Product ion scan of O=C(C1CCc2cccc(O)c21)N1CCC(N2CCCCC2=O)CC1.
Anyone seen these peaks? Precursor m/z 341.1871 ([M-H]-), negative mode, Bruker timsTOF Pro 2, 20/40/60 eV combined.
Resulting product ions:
[
98.0620: 6 <C5H8NO->
103.0556: 6 <C8H7->
130.0430: 27 <C9H6O->
131.0508: 74 <C9H7O->
159.0457: 86 <C10H7O2->
341.1883: 100 <C20H25N2O3->
]
Collision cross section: 185.2
